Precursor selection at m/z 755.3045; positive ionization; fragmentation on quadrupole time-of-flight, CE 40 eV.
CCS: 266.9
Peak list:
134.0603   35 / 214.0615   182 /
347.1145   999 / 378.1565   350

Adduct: [2M+H]+
Formula: C20H19N5O3
Fragments: 378.1565 C20H20N5O3+; 347.1145 C19H15N4O3+; 214.0615 C11H8N3O2+; 134.0603 C8H8NO+
Smiles: CNC(=O)c1ccc(C)c(NC(=O)c2cc(C(N)=O)n(-c3ccccc3)n2)c1
